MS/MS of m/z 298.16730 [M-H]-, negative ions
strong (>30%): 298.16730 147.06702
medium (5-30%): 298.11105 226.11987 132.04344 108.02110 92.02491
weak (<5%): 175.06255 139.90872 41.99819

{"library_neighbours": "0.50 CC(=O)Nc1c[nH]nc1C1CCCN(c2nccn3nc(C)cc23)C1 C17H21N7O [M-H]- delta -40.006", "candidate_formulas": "C16H21N5O (-0.1 ppm), C8H23ClFN9 (-1.1 ppm), C16H29NS2 (+1.5 ppm), C8H25N7O3S (+2.1 ppm), C13H22FN5O2 (-3.9 ppm); 8 CHNOPSFCl formulas within 5 ppm", "formula": "C16H21N5O", "precursor_ion": "C16H20N5O-", "fragments": "175.06255 C8H7N4O-; 147.06702 C7H7N4-; 132.04344 C6H4N4-; 92.02491 C4H2N3-; 41.99819 CNO-", "smiles": "C1(NC(=O)c2cn[nH]c2-c2ccn(C)n2)CC12CCCCC2", "instrument": "Orbitrap ID-X", "collision_energy": "merged NCE 20/45/60"}
